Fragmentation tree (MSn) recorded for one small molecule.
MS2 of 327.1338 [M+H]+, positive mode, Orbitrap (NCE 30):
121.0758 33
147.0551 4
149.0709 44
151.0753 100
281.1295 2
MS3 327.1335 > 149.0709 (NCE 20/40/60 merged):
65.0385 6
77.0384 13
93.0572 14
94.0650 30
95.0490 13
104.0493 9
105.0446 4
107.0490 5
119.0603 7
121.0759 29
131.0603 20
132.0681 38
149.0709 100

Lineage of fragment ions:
C18H19N2O4+ -(C10H10O3)-> C8H9N2O+
Q: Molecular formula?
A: C18H18N2O4
Q: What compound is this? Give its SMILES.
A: COc1ccc(CC(=O)N2CC(=O)Nc3ccccc32)cc1OC
